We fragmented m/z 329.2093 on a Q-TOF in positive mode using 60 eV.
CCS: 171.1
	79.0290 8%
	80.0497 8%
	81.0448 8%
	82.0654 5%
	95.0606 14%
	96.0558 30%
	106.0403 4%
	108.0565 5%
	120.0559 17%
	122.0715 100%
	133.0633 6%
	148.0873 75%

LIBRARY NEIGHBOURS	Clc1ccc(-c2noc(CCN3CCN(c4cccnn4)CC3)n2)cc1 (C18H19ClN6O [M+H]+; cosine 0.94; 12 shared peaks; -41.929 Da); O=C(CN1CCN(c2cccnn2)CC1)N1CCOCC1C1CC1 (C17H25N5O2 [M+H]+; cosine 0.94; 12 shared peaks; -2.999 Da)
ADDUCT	[M+H]+
CANDIDATE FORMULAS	C15H29N4O2P (-2.4 ppm), C17H24N6O (+2.6 ppm), C14H28N6OS (-7.6 ppm); 25 CHNOPSFCl formulas within 10 ppm
FORMULA	C17H24N6O
FRAGMENTS	148.0873 C8H10N3+, 122.0715 C6H8N3+, 120.0559 C6H6N3+, 96.0558 C4H6N3+, 95.0606 C5H7N2+
GROUPS	tertiary amine; piperazine; pyrazole
SMILES	Cn1nccc1C1OCCC1CN1CCN(c2cccnn2)CC1
